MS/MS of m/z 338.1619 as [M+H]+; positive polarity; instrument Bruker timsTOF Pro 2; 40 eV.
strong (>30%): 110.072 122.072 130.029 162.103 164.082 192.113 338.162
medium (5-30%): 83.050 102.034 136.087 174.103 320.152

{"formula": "C18H19N5O2", "smiles": "Cc1nccc(NC2COCCC2NC(=O)c2ccc(C#N)cc2)n1"}
